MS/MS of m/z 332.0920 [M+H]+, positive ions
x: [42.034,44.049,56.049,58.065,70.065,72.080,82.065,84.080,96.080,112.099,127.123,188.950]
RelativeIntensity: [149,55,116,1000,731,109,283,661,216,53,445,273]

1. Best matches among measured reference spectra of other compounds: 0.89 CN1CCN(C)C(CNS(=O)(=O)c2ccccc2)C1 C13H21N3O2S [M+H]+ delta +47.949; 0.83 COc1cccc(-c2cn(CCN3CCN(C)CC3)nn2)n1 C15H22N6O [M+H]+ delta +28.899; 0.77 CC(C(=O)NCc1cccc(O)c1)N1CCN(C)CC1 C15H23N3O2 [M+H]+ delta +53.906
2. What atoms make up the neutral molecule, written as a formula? C14H19Cl2N3O2
3. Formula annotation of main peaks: 127.123 C7H15N2+, 84.080 C5H10N+, 82.065 C5H8N+, 70.065 C4H8N+, 58.065 C3H8N+
4. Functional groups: amide, phenol, tertiary amine, benzene ring, piperazine, aryl chloride
5. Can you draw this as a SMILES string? CN1CCN(C)C(CNC(=O)c2c(O)cc(Cl)cc2Cl)C1
6. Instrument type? Orbitrap ID-X
7. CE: 60% (normalized)
